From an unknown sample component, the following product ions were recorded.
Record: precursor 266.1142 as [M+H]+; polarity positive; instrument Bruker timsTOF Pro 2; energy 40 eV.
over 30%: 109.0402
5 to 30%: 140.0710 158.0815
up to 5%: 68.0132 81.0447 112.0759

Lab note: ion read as [M+H]+, so M = 266.1142 - 1.0073 = 265.1069 Da.
How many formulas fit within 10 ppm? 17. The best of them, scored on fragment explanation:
C12H15N3O4 +2.5 ppm, 100%
C10H20NO5P -3.7 ppm, 100%
C10H12FN7O -6.8 ppm, 96%
C12H16ClN5 -9.4 ppm, 96%
Result: C12H15N3O4 (+2.5 ppm, RDBE 7). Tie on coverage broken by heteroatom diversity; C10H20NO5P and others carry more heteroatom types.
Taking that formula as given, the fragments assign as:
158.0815 C7H12NO3+, loss of C5H4N2O
140.0710 C7H10NO2+, loss of C5H6N2O2
112.0759 C6H10NO+, loss of C6H6N2O3
109.0402 C5H5N2O+, loss of C7H11NO3
81.0447 C4H5N2+, loss of C8H11NO4
Which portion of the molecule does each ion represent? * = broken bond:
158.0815 *N1CC2COCC2(C(=O)O)C1
112.0759 *N1CC2COCC2(*)C1
109.0402 *C(=O)c1nc[nH]c1C
81.0447 *c1nc[nH]c1C
The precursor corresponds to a C12H15N3O4 species with structure Cc1[nH]cnc1C(=O)N1CC2COCC2(C(=O)O)C1.
